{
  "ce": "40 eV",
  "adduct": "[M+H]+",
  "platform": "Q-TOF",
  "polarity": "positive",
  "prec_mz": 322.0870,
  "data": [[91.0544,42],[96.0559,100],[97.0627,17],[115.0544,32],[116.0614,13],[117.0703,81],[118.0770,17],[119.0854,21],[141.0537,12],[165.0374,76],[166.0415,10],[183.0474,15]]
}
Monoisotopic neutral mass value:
321.0783
Best-matching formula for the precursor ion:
C14H16N3O4S+
Major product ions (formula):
165.0374 C9H9OS+, 117.0703 C9H9+, 96.0559 C4H6N3+
The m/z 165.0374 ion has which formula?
C9H9OS+
Which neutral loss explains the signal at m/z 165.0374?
C5H7N3O3
Structurally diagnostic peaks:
91.0544 = benzyl/tropylium
Molecular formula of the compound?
C14H15N3O4S
Double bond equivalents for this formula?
9
Substructure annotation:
carboxylic acid, aniline nitrogen, sulfonamide, benzene ring, pyrazole
Inferred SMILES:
Cn1ncc(NS(=O)(=O)c2ccc3c(c2)CCC3)c1C(=O)O
